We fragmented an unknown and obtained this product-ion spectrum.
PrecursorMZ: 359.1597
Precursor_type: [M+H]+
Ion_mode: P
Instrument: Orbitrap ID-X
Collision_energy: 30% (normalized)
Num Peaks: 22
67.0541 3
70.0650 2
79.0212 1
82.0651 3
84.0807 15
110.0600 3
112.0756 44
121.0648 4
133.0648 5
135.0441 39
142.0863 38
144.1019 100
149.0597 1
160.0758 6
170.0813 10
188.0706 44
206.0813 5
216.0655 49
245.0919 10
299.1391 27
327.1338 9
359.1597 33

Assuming [M+H]+, what neutral mass results? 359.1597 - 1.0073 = 358.1524 Da.
Of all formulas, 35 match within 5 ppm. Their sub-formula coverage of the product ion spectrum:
C17H24F2N2O2S -0.6 ppm, 100%
C19H22N2O5 -1.3 ppm, 100%
C10H24FN6O5P -1.6 ppm, 88%
C12H19FN8O4 +3.1 ppm, 86%
Coverage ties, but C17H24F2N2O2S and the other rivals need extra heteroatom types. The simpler C19H22N2O5 is right (-1.3 ppm; RDBE 10).
Peak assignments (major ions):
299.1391 C17H19N2O3+, loss of C2H4O2
216.0655 C12H10NO3+, loss of C7H13NO2
188.0706 C11H10NO2+, loss of C8H13NO3
144.1019 C7H14NO2+, loss of C12H9NO3
142.0863 C7H12NO2+, loss of C12H11NO3
135.0441 C8H7O2+, loss of C11H16N2O3
112.0756 C6H10NO+, loss of C13H13NO4
Possible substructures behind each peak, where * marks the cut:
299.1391 *C1CCN(C(=O)Cc2cc(-c3ccc(OC)cc3)on2)CC1
216.0655 *C(=O)Cc1cc(-c2ccc(OC)cc2)on1
188.0706 *Cc1cc(-c2ccc(OC)cc2)on1
144.1019 *N1CCC(C(=O)OC)CC1
Solution: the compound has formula C19H22N2O5 and SMILES COC(=O)C1CCN(C(=O)Cc2cc(-c3ccc(OC)cc3)on2)CC1.
